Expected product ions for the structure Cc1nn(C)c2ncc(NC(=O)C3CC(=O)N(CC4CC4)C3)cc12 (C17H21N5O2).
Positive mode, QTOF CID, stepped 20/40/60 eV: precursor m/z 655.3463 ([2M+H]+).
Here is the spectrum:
(328.1774) 100 "C17H22N5O2+"
(274.1308) 20 "C13H16N5O2+"
(257.1040) 10 "C13H13N4O2+"
(245.1043) 8 "C12H13N4O2+"
(217.1086) 7 "C11H13N4O+"
(286.1313) 3 "C14H16N5O2+"
(163.0985) 3 "C8H11N4+"
Collision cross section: 263.9
